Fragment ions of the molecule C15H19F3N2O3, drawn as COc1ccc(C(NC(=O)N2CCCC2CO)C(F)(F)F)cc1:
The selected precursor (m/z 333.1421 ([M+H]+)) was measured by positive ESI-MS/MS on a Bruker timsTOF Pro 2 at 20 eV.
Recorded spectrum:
333.1432 100 C15H20F3N2O3+; 315.1327 2 C15H18F3N2O2+; 189.0530 26 C9H8F3O+; 174.0534 2 C8H7F3N+; 128.0710 36 C6H10NO2+; 102.0918 81 C5H12NO+; 84.0813 7 C5H10N+
